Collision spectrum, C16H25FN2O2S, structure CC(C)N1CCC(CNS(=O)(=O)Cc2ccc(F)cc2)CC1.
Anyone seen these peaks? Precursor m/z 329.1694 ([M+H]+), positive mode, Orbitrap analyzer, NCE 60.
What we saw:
# s over 30%
109.0444
# m 5 to 30%
96.0804, 98.0960, 124.1117, 141.1382
# w up to 5%
138.1273, 140.1430
